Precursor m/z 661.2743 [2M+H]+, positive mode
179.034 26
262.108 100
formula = C16H18N4O4
precursor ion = C32H37N8O8+
groups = carboxylic acid, amide, benzene ring, pyrrolidine
smiles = C(Oc1ccc(C(=O)N2CCCC2Cn2cncn2)cc1)C(=O)O
name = 2-(4-{2-[(1H-1,2,4-triazol-1-yl)methyl]pyrrolidine-1-carbonyl}phenoxy)acetic acid
instrument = Bruker timsTOF Pro 2
collision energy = 60 eV
ccs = 237.7
